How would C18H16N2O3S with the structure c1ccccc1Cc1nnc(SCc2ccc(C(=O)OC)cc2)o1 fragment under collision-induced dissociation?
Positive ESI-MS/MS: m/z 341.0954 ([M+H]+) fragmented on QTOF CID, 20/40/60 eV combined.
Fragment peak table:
- +++, above 30% of base peak: 121.065 [C8H9O+], 149.061 [C9H9O2+]
- ++, 5-30%: 77.039 [C6H5+], 90.047 [C7H6+], 91.054 [C7H7+], 118.042 [C8H6O+], 309.069 [C17H13N2O2S+]
- +, below 5%: 78.046 [C6H6+], 341.096 [C18H17N2O3S+]
